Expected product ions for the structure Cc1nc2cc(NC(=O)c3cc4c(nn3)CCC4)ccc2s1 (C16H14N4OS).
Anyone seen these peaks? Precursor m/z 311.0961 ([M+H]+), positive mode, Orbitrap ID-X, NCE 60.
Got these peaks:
92.049 [0.042]
119.060 [0.021]
121.076 [0.342]
150.001 [0.095]
163.032 [0.047]
191.027 [1.000]
